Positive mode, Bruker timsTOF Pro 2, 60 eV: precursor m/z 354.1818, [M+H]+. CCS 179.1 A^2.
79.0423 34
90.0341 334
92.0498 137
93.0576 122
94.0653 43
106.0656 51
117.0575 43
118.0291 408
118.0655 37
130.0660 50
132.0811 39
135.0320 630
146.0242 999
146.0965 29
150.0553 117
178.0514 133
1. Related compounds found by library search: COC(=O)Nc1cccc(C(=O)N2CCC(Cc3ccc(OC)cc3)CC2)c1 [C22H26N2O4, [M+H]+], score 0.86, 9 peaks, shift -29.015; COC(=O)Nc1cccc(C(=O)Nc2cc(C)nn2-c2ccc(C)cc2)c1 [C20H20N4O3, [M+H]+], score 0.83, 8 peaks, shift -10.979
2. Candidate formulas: C12H25ClFN7O2 (+0.8 ppm), C20H23N3O3 (+1.6 ppm), C14H24N7O2P (+4.6 ppm), C15H32ClN3S2 (+5.4 ppm); 48 CHNOPSFCl formulas within 10 ppm
3. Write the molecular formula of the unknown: C20H23N3O3
4. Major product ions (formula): 178.0514 C9H8NO3+, 150.0553 C8H8NO2+, 146.0242 C8H4NO2+, 135.0320 C7H5NO2+, 118.0291 C7H4NO+, 93.0576 C6H7N+, 92.0498 C6H6N+, 90.0341 C6H4N+
5. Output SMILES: COC(=O)Nc1cccc(C(=O)N2CCC(Cc3cccnc3)CC2)c1
